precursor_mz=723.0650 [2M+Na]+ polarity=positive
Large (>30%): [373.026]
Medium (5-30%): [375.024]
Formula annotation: C13H13F3N2O2S2
Anyone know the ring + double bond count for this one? 7
Which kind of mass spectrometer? Bruker timsTOF Pro 2
CE: 40 eV
Collision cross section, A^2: 258.0
